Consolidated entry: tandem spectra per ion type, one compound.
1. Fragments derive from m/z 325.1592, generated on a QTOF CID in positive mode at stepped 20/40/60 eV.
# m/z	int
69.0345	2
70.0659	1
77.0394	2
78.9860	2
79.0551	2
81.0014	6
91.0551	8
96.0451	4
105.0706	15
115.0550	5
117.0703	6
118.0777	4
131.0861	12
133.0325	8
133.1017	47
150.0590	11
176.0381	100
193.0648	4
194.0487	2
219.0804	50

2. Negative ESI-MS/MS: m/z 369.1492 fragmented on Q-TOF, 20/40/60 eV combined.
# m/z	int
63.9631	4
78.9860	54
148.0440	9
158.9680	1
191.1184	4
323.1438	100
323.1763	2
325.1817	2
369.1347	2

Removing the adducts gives 324.1519 from 325.1592 as [M+H]+, 324.1510 from 369.1492 as [M+HCOO]-.
Q: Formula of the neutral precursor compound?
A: C16H24N2O3S
Q: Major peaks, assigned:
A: from the [M+H]+ precursor, 176.0381 C6H10NO3S+, 150.0590 C5H12NO2S+, 133.1017 C10H13+, 131.0861 C10H11+, 105.0706 C8H9+
Q: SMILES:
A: Cc1cccc(C)c1C(C)NC(=O)N1CCC(S(C)(=O)=O)C1
